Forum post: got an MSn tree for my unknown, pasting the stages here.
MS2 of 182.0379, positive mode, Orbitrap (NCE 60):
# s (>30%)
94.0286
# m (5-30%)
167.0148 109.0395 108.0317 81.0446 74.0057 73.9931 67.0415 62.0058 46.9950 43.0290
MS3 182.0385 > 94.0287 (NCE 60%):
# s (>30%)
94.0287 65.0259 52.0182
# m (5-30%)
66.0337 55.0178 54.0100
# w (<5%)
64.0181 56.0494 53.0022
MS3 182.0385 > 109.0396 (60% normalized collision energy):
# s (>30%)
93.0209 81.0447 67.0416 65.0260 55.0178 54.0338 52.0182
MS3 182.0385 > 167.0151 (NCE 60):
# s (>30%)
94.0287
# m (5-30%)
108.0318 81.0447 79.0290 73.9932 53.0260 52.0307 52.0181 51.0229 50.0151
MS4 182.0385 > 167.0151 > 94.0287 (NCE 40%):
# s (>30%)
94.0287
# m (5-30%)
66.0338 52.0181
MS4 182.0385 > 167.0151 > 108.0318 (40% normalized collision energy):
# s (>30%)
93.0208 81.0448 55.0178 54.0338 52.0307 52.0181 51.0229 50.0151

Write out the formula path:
C7H8N3OS+ -(CH3)-> C6H5N3OS+ -(CHNS)-> C5H4N2O+
Question: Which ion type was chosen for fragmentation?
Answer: [M+H]+
Question: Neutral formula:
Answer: C7H7N3OS
Question: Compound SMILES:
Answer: CSc1n[nH]c(-c2ccco2)n1
